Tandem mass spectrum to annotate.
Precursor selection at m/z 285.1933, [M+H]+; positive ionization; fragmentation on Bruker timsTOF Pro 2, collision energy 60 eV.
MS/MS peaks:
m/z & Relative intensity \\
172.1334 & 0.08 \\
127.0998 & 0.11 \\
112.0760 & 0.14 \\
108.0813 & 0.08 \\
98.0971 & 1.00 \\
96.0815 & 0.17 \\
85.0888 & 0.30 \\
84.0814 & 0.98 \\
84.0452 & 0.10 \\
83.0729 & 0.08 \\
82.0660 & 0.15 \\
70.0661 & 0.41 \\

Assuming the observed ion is [M+H]+, M is 285.1933 - 1.0073 = 284.1860 Da.
10 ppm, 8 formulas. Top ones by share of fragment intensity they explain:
C13H24N4O3 +4.2 ppm, 100%
C11H21FN8 -4.6 ppm, 97%
C8H22F2N8O -8.6 ppm, 82%
C18H24N2O -10.0 ppm, 98%
m/z 172.1334 cannot arise from C18H24N2O, but from C13H24N4O3 it is readily C9H18NO2+.
Formula C13H24N4O3 matches the most product ion signal (+4.2 ppm, 4 rings plus double bonds).
Peak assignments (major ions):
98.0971 C6H12N+, loss of C7H13N3O3
96.0815 C6H10N+, loss of C7H15N3O3
85.0888 C5H11N+, loss of C8H14N3O3
84.0814 C5H10N+, loss of C8H15N3O3
70.0661 C4H8N+, loss of C9H17N3O3
Matched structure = 5-{[6-(methoxymethyl)-2,2-dimethylmorpholin-4-yl]methyl}-N,N-dimethyl-1,2,4-oxadiazol-3-amine, C13H24N4O3, COCC1CN(Cc2nc(N(C)C)no2)CC(C)(C)O1
